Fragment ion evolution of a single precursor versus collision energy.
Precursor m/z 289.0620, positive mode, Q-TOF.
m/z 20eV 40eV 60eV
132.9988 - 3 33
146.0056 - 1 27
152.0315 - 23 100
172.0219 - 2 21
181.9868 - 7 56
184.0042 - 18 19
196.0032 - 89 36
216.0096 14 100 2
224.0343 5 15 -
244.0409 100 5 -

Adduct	[M+H]+
Fragments	244.0409 C11H9F3NS+; 224.0343 C11H8F2NS+; 216.0096 C9H5F3NS+; 196.0032 C9H4F2NS+; 172.0219 C10H6NS+
Formula	C12H11F3N2OS
Name	2-{[4-cyano-3-(trifluoromethyl)phenyl]sulfanyl}butanamide
Smiles	C(C)C(Sc1ccc(C#N)c(C(F)(F)F)c1)C(N)=O
